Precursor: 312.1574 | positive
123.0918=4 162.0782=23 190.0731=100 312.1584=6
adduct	[M+H]+
formula	C15H17N7O
fragments	190.0731 C8H8N5O+; 162.0782 C7H8N5+; 123.0918 C7H11N2+
rdbe	11
smiles	CC(NC(=O)CN(C)c1ncnc2nc[nH]c12)c1ccccn1
instrument	Bruker timsTOF Pro 2
collision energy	20 eV
ccs	174.5
